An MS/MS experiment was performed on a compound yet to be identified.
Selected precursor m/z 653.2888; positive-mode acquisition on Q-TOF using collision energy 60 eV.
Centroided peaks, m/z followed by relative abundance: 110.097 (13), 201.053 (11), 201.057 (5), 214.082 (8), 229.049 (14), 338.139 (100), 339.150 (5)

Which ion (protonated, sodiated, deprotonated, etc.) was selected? [2M+Na]+. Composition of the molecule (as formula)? C16H18FN5O. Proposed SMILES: O=C(Nc1ccn(-c2ccc(F)cn2)n1)C12CCCN1CCC2.
